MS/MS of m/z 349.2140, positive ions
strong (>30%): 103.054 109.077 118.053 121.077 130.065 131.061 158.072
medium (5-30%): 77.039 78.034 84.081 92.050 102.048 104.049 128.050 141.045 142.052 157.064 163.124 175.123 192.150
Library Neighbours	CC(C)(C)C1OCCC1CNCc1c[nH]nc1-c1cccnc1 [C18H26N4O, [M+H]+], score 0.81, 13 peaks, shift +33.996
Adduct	[M+H]+
Formula	C20H24N6
Smiles	Cc1ccnc(NCC2CCN(Cc3c[nH]nc3-c3cccnc3)C2)c1
Instrument	Bruker timsTOF Pro 2
Collision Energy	60 eV
Ccs	181.5
